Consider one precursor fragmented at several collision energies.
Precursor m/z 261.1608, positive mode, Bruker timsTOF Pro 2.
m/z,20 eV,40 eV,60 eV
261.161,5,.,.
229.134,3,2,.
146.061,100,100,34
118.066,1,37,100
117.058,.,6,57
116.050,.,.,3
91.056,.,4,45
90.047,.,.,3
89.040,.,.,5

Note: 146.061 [C9H8NO+] is the top peak at low CE, replaced by 118.066 [C8H8N+] once the energy is high.
How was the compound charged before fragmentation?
[M+H]+
Identify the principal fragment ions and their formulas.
146.061 C9H8NO+, 118.066 C8H8N+, 117.058 C8H7N+, 91.056 C7H7+
Which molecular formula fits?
C15H20N2O2
Tentative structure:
c1cc2c(cc1C(=O)N1CCCC1COC)CCN2
What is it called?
5-[2-(methoxymethyl)pyrrolidine-1-carbonyl]-2,3-dihydro-1H-indole
